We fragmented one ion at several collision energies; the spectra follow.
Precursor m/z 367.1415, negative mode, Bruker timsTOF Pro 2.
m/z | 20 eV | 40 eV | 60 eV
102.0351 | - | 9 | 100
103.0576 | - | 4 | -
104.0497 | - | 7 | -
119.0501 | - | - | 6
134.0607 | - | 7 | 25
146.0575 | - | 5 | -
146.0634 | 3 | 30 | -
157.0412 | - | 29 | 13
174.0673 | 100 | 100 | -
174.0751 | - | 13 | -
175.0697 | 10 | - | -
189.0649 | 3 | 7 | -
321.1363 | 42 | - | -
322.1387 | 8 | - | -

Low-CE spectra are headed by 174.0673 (C9H8N3O-); high-CE spectra are headed by 102.0351 (C7H4N-).
Q: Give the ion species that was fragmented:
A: [M+HCOO]-
Q: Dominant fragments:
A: 321.1363 C18H17N4O2-, 174.0673 C9H8N3O-, 157.0412 C9H5N2O-, 146.0634 C9H8NO-, 134.0607 C8H8NO-, 102.0351 C7H4N-
Q: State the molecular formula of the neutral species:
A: C18H18N4O2
Q: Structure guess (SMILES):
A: N#Cc1ccc(CNC(=O)NCCc2cccc(C(N)=O)c2)cc1
